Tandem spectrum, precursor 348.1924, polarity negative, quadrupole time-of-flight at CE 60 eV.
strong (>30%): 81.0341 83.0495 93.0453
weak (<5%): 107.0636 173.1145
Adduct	[M+HCOO]-
Candidate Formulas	C12H26ClN7 (+1.2 ppm), C17H25N3O2 (-1.6 ppm), C10H22FN9O (+3.5 ppm), C15H30NO3P (-7.0 ppm); 10 CHNOPSFCl formulas within 10 ppm
Formula	C17H25N3O2
Fragments	93.0453 C5H5N2-; 83.0495 C5H7O-; 81.0341 C5H5O-
Smiles	O=C(NCC1CCN(c2ccncc2)CC1)C1(O)CCCC1
